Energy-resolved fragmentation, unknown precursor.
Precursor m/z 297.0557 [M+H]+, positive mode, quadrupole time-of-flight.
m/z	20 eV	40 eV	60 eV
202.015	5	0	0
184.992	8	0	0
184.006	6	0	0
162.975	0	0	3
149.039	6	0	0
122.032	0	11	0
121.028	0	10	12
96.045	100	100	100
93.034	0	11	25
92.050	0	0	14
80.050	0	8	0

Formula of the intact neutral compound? C12H12N2O5S. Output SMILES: OC(=O)c1ccc(S(=O)(=O)NC(C)c2ccon2)cc1.
